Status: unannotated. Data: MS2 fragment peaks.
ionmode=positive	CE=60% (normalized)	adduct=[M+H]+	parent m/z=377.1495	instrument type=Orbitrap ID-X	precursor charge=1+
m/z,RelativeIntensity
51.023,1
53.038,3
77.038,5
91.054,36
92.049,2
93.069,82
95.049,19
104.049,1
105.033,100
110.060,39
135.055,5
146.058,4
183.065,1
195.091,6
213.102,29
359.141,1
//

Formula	C22H20N2O4
Smiles	O=C(Nc1cccc(NC(=O)C2C3CC4OC(=O)C2C4C3)c1)c1ccccc1
